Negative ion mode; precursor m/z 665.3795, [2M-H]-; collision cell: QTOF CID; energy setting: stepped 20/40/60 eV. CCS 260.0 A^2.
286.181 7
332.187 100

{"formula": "C19H27NO4", "groups": "carboxylic acid; amide; alcohol; benzene ring", "smiles": "CC(O)(CNC(=O)c1ccc2c(c1)C(C)(C)CCC2(C)C)C(=O)O", "name": "2-hydroxy-2-methyl-3-[(5,5,8,8-tetramethyl-5,6,7,8-tetrahydronaphthalen-2-yl)formamido]propanoic acid"}
